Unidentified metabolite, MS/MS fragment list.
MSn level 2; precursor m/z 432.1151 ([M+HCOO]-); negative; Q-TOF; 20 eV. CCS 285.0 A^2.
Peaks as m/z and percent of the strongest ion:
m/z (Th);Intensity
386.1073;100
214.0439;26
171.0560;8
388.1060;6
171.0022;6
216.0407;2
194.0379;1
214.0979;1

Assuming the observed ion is [M+HCOO]-, M is 432.1151 - 44.9982 = 387.1169 Da.
A 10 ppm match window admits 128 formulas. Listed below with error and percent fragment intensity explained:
C18H15F6N3 -0.3 ppm, 100%
C16H12F3N9 +0.3 ppm, 100%
C20H19ClFN3O2 +4.9 ppm, 100%
Fragment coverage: C20H19ClFN3O2 equals C18H15F6N3. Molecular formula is C20H19ClFN3O2 (+4.9 ppm, RDBE 12).
Fragment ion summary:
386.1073 C20H18ClFN3O2-, loss of formic acid from the adduct (CH2O2)
214.0439 C10H10ClFNO-, loss of C11H10N2O3
171.0560 C10H7N2O-, loss of C11H13ClFNO3
171.0022 C8H5ClFO-, loss of C13H15N3O3
Identified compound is 2-(3-chloro-4-fluorophenyl)-N-[1-(3-cyanophenyl)ethyl]morpholine-4-carboxamide; C20H19ClFN3O2; C1(c2ccc(F)c(Cl)c2)CN(C(=O)NC(C)c2cccc(C#N)c2)CCO1
